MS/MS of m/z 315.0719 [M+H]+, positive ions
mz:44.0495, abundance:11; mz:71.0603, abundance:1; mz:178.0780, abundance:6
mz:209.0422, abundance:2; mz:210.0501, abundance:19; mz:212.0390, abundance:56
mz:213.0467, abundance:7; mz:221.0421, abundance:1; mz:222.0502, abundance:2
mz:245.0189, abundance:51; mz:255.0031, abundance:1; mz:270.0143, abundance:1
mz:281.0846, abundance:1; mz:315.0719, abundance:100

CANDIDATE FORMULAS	C11H14ClF3N2O3 (+0.4 ppm), C17H15ClN2S (+0.6 ppm), C8H16Cl2N6O3 (-4.7 ppm); 33 CHNOPSFCl formulas within 5 ppm
FORMULA	C17H15ClN2S
SMILES	Clc1ccc2c(c1)C(C1=NCCN1)c1ccccc1CS2
INSTRUMENT	Orbitrap ID-X
COLLISION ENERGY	stepped or merged NCE 20/45/60
